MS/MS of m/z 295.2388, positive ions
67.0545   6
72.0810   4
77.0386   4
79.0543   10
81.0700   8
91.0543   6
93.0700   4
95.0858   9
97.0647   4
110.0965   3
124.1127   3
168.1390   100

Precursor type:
[M+H]+
Provide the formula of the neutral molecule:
C17H30N2O2
Predicted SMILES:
CC(C(=O)NC1CCCCC1)N1CCC2(CCOCC2)C1
Instrument:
Bruker timsTOF Pro 2
Which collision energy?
60 eV
CCS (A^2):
179.4
